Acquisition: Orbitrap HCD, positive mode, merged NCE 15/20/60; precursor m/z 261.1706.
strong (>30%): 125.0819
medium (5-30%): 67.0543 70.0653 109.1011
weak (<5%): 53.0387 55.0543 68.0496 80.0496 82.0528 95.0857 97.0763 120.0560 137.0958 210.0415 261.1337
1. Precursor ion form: [M+H]+
2. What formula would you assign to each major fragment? 137.0958 C9H13O+, 125.0819 C5H9N4+, 109.1011 C8H13+, 70.0653 C4H8N+, 67.0543 C5H7+
3. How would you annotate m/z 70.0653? C4H8N+
4. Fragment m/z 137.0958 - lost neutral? C5H8N4
5. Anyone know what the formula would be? C14H20N4O
6. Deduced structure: C1CCN(C(=O)CC2CC3CCC2C3)c2n[nH]nc21
